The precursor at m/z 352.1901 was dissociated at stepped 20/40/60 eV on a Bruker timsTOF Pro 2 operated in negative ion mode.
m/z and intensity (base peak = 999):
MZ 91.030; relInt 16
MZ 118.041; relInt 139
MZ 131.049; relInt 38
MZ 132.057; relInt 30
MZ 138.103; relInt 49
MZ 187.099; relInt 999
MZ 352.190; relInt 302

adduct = [M-H]-
formula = C18H23N7O
rdbe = 11
smiles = CCCc1cc(NC(=O)N2CCN(c3ccc(C#N)cn3)CC2)n(C)n1
